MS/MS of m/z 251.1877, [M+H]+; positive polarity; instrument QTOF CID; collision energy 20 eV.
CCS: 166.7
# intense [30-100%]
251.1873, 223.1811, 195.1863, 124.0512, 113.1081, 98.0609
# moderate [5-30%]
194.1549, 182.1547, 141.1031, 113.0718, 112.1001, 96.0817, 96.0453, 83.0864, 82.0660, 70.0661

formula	C13H22N4O
precursor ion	C13H23N4O+
groups	amide
smiles	Cc1c(C(=O)NCCC2(C)CCCC2)nnn1C
